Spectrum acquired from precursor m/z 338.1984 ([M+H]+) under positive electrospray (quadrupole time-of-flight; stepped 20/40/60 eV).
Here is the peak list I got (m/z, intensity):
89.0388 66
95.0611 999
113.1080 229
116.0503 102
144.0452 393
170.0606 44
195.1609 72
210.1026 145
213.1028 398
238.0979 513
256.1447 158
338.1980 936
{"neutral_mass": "337.1903", "candidate_formulas": "C19H23N5O (+2.6 ppm), C15H31NO5S (-3.5 ppm), C13H25F2N5O3 (-4.2 ppm), C16H29F2NO2S (+7.2 ppm), C13H28ClN5O3 (+9.1 ppm); 22 CHNOPSFCl formulas within 10 ppm", "formula": "C19H23N5O", "name": "2-{4-[(1-methyl-1H-imidazol-2-yl)methyl]-1,4-diazepane-1-carbonyl}-1H-indole", "smiles": "C1CCN(Cc2nccn2C)CCN1C(=O)c1cc2ccccc2[nH]1"}
